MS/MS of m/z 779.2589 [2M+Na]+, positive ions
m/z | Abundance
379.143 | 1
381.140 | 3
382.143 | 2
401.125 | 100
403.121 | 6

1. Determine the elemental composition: C19H23ClN2O4
2. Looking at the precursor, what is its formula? C38H46Cl2N4NaO8+
3. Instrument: Bruker timsTOF Pro 2
4. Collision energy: 40 eV
5. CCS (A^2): 251.7
